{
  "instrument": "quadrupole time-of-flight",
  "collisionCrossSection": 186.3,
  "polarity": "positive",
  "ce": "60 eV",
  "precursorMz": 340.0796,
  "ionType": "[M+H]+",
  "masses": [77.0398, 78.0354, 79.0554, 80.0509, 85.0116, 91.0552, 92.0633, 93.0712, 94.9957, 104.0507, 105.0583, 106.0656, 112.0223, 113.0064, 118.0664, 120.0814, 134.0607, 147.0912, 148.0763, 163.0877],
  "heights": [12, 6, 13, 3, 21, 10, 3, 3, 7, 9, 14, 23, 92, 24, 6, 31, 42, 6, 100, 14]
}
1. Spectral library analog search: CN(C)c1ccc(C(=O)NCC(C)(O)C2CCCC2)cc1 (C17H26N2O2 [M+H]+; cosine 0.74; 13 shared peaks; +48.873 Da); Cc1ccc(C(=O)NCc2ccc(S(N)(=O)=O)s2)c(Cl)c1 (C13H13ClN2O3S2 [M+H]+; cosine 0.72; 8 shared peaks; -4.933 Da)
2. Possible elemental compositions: C11H22Cl2F2NO2P (-3.0 ppm), C8H19F2N3O5S2 (-3.2 ppm), C14H17N3O3S2 (+3.5 ppm), C14H9F4N5O (-5.9 ppm); 91 CHNOPSFCl formulas within 10 ppm
3. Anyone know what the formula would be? C14H17N3O3S2
4. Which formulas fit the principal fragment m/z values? 148.0763 C9H10NO+; 134.0607 C8H8NO+; 120.0814 C8H10N+; 112.0223 C5H6NS+; 106.0656 C7H8N+
5. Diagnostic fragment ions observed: 77.0398 = phenyl
6. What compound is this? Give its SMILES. c1cc(N(C)C)ccc1C(=O)NCc1ccc(S(N)(=O)=O)s1
